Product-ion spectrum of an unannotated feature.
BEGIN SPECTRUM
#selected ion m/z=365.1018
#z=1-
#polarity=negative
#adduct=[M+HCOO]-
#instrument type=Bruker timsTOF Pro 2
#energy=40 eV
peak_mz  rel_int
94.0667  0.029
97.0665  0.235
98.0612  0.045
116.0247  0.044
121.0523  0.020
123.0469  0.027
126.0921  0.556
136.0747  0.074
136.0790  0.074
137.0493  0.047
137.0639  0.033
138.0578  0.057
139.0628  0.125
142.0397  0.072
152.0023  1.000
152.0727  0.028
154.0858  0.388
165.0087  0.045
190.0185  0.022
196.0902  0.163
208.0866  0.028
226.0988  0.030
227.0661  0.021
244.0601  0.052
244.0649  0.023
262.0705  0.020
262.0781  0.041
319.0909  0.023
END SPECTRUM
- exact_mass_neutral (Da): 320.1040
- Precursor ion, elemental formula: C16H18ClN4O4-
- Propose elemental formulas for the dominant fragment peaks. 154.0858 C8H12NO2-, 152.0023 C6H3ClN3-, 138.0578 C7H8NO2-, 126.0921 C7H12NO-, 97.0665 C6H9O-
- Can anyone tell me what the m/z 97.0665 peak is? C6H9O-
- Loss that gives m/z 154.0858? C8H6ClN3O2
- Identify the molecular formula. C15H17ClN4O2
- What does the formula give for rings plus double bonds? 9
- Which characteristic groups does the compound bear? amide; aniline nitrogen; nitrile; pyridine; pyrrolidine; aryl chloride
- Compound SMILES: CNC(=O)C12CCOCC1CN(c1nccc(C#N)c1Cl)C2
